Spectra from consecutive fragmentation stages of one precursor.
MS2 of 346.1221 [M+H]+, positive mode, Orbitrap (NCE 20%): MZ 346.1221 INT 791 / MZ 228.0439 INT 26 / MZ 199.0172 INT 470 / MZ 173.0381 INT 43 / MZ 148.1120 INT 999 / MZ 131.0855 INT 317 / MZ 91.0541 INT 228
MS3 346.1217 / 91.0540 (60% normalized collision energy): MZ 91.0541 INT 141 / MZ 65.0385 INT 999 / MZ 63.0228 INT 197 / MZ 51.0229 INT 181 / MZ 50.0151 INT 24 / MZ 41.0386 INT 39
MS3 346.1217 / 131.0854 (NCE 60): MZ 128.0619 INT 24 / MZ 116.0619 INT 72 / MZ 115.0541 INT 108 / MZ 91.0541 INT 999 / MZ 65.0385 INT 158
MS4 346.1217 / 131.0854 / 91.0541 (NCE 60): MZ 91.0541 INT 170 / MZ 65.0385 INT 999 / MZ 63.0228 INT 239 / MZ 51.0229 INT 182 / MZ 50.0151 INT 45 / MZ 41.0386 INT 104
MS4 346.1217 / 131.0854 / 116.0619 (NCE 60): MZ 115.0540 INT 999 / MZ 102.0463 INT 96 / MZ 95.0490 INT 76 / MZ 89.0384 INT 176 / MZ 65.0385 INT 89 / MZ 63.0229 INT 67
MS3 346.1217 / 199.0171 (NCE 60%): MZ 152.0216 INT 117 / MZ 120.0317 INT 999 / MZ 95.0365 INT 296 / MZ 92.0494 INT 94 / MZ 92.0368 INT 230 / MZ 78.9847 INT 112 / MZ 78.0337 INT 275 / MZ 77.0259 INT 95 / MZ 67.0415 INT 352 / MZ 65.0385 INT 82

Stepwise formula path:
C17H20N3O3S+, minus C10H13N3O3S gives C7H7+
C17H20N3O3S+, minus C7H9N3O3S gives C10H11+, minus C3H4 gives C7H7+
C17H20N3O3S+, minus C7H9N3O3S gives C10H11+, minus CH3 gives C9H8+
C17H20N3O3S+, minus C10H13N gives C7H7N2O3S+
Q: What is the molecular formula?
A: C17H19N3O3S
Q: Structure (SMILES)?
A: CC1(c2ccccc2)CN(C(=O)Nc2ccc(S(C)(=O)=O)cn2)C1
